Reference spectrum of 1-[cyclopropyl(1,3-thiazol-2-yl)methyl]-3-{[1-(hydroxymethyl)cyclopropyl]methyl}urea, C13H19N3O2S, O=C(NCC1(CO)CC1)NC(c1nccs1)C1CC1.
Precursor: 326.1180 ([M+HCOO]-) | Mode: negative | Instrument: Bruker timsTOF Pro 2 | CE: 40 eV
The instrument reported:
83.991 999 C3H2NS-
98.062 39 C5H8NO-
119.024 63
121.030 95
126.057 713 C6H8NO2-
153.051 207 C7H9N2S-
207.114 839
280.109 70
